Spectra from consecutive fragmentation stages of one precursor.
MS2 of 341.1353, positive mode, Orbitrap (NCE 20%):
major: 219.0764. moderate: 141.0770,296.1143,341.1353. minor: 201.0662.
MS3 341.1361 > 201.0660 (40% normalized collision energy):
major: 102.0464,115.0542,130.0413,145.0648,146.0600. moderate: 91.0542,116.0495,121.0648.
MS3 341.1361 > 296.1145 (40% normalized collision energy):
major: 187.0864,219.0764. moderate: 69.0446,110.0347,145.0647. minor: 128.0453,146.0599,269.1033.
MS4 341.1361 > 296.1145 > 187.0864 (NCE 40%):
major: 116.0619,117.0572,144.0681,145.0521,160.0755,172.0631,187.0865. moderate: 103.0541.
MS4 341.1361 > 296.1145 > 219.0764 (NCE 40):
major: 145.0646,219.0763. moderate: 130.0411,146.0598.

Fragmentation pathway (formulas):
C16H17N6O3+ -(C5H8N4O)-> C11H9N2O2+
C16H17N6O3+ -(CH3NO)-> C15H14N5O2+ -(C6H5)-> C9H9N5O2+
Question: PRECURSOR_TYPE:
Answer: [M+H]+
Question: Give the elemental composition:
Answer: C16H16N6O3
Question: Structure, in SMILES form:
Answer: COc1cccc(-c2cc(C(=O)Nc3cnn(CC(N)=O)c3)[nH]n2)c1
